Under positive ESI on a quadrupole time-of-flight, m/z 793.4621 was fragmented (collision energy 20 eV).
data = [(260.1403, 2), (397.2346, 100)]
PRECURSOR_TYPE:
[2M+H]+
Which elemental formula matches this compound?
C21H28N6O2
Fragment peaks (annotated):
397.2346 C21H29N6O2+
Annotated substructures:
amide, tertiary amine, urea, benzene ring, piperidine, imidazole
Molecular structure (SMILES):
c1cccc(NC(=O)CN2CCC(NC(=O)NC3CCc4[nH]cnc4C3)CC2)c1
